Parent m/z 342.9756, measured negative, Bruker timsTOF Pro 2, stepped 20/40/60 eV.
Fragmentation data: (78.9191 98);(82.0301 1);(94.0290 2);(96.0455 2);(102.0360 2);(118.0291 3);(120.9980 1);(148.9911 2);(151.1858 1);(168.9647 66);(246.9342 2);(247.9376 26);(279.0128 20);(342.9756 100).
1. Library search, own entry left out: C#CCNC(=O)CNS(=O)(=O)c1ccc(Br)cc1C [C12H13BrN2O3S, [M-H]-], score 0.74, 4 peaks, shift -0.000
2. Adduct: [M-H]-
3. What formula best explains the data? C12H13BrN2O3S
4. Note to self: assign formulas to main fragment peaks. 247.9376 C7H7BrNO2S-; 168.9647 C7H6Br-; 78.9191 Br-
5. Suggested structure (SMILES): Cc1conc1CS(=O)(=O)NCc1ccccc1Br
